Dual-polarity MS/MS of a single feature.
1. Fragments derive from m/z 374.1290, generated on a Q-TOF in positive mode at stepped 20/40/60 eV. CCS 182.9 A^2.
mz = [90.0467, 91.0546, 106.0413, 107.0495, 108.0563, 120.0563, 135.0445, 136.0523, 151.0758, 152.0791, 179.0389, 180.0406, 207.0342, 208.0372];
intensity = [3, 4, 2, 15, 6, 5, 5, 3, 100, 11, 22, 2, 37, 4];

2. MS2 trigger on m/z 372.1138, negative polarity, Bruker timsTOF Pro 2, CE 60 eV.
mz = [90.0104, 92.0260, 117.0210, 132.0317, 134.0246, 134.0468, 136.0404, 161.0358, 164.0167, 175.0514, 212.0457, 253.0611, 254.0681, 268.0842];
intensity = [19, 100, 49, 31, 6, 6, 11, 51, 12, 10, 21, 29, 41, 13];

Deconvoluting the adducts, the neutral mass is 373.1217 from 374.1290 as [M+H]+; 373.1211 from 372.1138 as [M-H]-.
1. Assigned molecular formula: C17H19N5O3S
2. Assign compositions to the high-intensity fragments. from the [M+H]+ precursor, 207.0342 C8H7N4OS+; 179.0389 C7H7N4S+; 151.0758 C9H11O2+; 135.0445 C8H7O2+; 107.0495 C7H7O+
3. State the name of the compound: 2-[(4-amino-5-cyanopyrimidin-2-yl)sulfanyl]-N-[(3,4-dimethoxyphenyl)methyl]propanamide
4. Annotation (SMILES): COc1ccc(CNC(=O)C(C)Sc2ncc(C#N)c(N)n2)cc1OC
